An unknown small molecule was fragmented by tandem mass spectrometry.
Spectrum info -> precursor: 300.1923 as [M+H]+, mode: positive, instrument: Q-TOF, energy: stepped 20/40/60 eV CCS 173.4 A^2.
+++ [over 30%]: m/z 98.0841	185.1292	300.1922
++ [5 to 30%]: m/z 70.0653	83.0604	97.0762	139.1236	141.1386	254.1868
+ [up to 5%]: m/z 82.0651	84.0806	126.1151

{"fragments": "254.1868 C13H24N3O2+; 185.1292 C9H17N2O2+; 141.1386 C8H17N2+; 139.1236 C8H15N2+; 98.0841 C5H10N2+; 97.0762 C5H9N2+; 83.0604 C4H7N2+; 70.0653 C4H8N+", "neutral_losses": "CH2O2 (formic acid (or H2O + CO)) to 254.1868", "formula": "C14H25N3O4", "rdbe": "4", "smiles": "CCC(C(=O)O)N1CCN(CC(=O)N2CCOCC2)CC1"}
